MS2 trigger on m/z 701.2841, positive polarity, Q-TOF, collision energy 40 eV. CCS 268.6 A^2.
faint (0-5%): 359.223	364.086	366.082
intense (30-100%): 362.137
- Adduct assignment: [2M+Na]+
- Computed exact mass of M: 339.1471
- Composition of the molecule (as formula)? C20H21NO4
